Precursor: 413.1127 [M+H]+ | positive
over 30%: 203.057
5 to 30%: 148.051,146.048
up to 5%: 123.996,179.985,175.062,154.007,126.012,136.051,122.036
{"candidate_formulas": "C16H20N4O7S (+0.4 ppm), C19H17ClN6O3 (+0.9 ppm), C17H30ClO3PS2 (-2.0 ppm), C18H30Cl2O2S2 (-2.4 ppm), C20H15ClF2N6 (+9.6 ppm); 240 CHNOPSFCl formulas within 10 ppm", "formula": "C19H17ClN6O3", "fragments": "203.057 C9H7N4O2+; 179.985 C8H3ClNO2+; 123.996 C6H3ClN+", "smiles": "Cc1c(C(=O)Nc2ccc(Cl)c(C(=O)NC3CC3)c2)cnn1-c1ccc(=O)[nH]n1", "instrument": "Bruker timsTOF Pro 2", "collision_energy": "60 eV", "ccs": "207.5"}
